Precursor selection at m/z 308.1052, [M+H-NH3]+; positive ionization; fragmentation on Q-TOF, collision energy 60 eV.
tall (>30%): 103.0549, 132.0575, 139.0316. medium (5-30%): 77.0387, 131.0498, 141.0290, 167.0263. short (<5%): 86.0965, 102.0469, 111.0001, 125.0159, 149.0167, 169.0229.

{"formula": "C16H21ClN2O3", "groups": "amide, benzene ring, aryl chloride", "smiles": "CCCCN(CC(N)=O)C(=O)C1CCOc2ccc(Cl)cc21"}
